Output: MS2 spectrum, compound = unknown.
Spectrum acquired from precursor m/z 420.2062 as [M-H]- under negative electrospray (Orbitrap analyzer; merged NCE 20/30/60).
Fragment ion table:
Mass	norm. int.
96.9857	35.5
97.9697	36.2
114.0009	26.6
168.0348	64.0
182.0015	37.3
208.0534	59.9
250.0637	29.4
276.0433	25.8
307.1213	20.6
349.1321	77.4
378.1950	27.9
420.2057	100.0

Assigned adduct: [M-H]-. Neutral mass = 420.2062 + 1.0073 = 421.2135 Da.
Within 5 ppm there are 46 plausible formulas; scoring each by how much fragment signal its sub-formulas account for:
C14H32N9O2PS -0.6 ppm, 77%
C15H32ClN9OS -1.0 ppm, 77%
C18H33FN3O5P -1.7 ppm, 80%
C20H31N5O3S -3.0 ppm, 87%
Selected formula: C20H31N5O3S (error -3.0 ppm, RDBE 8).
Major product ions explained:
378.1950 C18H28N5O2S-, loss of ketene (C2H2O)
276.0433 C12H10N3O3S-, loss of C8H20N2
208.0534 C9H10N3OS-, loss of C11H20N2O2
182.0015 C6H4N3O2S-, loss of C14H26N2O
Which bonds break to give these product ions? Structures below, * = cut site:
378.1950 *Nc1nc(N2CCC(C(=O)NCCCC)CC2)sc1C(=O)N1CCCC1
276.0433 *C(=O)c1sc(N2CCC(C(*)=O)CC2)nc1NC(C)=O
Which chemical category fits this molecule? Organonitrogen compounds / N-arylamides
On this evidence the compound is N-BUTYL-1-[4-ACETAMIDO-5-(PYRROLIDINE-1-CARBONYL)-1,3-THIAZOL-2-YL]PIPERIDINE-4-CARBOXAMIDE (C20H31N5O3S), SMILES CCCCNC(=O)C1CCN(c2nc(NC(C)=O)c(C(=O)N3CCCC3)s2)CC1.
